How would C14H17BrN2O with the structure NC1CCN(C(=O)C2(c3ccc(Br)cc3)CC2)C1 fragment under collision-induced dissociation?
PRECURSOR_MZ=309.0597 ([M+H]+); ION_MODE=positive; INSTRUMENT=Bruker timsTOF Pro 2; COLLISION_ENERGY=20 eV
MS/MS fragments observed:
**>30%** 116.063, 194.981, 222.976, 309.060
**5-30%** 281.066
**<5%** 115.055
